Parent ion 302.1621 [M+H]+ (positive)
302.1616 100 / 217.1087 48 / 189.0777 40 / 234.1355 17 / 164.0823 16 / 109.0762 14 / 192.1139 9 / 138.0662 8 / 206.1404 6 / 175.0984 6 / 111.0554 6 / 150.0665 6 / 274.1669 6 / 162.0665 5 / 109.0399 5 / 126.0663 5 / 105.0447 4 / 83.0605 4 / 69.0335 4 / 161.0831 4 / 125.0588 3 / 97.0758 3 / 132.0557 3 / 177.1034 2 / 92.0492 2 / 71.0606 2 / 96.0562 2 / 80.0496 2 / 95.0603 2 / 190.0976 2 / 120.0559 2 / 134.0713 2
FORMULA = C15H19N5O2
GROUPS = piperidine
SMILES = n1ccn(C)c(=O)c1N1CCCC(c2noc(C3CC3)n2)C1
NAME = 3-[3-(5-cyclopropyl-1,2,4-oxadiazol-3-yl)piperidin-1-yl]-1-methyl-1,2-dihydropyrazin-2-one
INSTRUMENT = Bruker timsTOF Pro 2
COLLISION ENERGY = 20/40/60 eV combined
CCS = 168.7
